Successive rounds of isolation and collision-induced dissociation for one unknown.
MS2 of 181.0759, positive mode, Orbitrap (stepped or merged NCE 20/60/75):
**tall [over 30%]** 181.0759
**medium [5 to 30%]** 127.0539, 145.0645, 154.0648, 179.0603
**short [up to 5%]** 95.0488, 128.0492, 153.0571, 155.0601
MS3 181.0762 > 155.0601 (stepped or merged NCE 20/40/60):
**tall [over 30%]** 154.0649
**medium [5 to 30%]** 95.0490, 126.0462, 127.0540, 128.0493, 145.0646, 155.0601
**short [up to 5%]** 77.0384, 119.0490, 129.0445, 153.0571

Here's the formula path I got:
C12H9N2+ -(C2H2)-> C10H7N2+
{"adduct": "[M+H]+", "formula": "C12H8N2", "class": "Organoheterocyclic compounds / Phenanthrolines", "name": "1,10-phenanthroline", "smiles": "c1cnc2c(c1)ccc1cccnc12"}
